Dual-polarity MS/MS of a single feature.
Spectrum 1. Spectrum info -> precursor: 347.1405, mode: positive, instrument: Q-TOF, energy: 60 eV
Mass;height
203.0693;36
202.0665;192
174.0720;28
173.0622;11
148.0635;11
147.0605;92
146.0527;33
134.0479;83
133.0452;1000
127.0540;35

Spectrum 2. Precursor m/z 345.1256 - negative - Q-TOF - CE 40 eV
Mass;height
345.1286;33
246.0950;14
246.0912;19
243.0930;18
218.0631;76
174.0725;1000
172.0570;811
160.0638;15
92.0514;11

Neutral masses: 346.1332 from 347.1405 as [M+H]+; 346.1329 from 345.1256 as [M-H]-.
FORMULA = C18H19FN2O4
FRAGMENTS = from the [M-H]- precursor, 174.0725 C11H9FN-, 172.0570 C11H7FN-
SMILES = c1(C(=O)N2CCOC(C)(C(=O)O)C2)ccc(-c2ccc(F)cc2)n1C
